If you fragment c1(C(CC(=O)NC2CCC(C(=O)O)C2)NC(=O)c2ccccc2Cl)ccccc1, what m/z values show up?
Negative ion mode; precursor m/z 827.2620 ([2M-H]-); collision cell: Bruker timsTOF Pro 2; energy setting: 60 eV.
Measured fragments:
| m/z | rel. int. | ion |
|---|---|---|
| 128.0698 | 111 | C6H10NO2- |
| 146.0608 | 66 | C9H8NO- |
| 154.0056 | 325 | C7H5ClNO- |
| 258.1135 | 999 | C15H16NO3- |
| 259.1103 | 84 |  |
| 413.1270 | 762 | C22H22ClN2O4- |
Ion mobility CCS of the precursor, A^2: 276.9
